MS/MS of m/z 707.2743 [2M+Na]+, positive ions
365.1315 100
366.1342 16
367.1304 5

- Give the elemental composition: C16H23FN2O3S
- From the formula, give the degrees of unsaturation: 6
- Instrument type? Bruker timsTOF Pro 2
- Energy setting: stepped 20/40/60 eV
- Collision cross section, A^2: 256.2
